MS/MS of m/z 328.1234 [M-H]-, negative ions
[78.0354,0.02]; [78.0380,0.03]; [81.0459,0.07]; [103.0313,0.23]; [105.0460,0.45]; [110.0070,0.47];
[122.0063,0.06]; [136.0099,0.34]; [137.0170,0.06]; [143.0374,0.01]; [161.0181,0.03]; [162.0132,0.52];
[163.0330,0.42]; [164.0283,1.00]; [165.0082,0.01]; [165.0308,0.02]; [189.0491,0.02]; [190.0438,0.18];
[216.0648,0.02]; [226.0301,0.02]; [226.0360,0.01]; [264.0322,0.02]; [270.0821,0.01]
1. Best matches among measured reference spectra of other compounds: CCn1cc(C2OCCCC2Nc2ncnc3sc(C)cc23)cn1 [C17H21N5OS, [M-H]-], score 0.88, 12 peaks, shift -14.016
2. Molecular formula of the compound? C16H19N5OS
3. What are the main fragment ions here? 164.0283 C7H6N3S-, 162.0132 C7H4N3S-, 105.0460 C6H5N2-
4. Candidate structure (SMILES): Cc1cc2c(NC3CCCOC3c3cnn(C)c3)ncnc2s1
5. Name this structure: 6-methyl-N-[(2R,3S)-2-(1-methyl-1H-pyrazol-4-yl)oxan-3-yl]thieno[2,3-d]pyrimidin-4-amine
6. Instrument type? Bruker timsTOF Pro 2
7. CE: 60 eV
8. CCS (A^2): 181.7
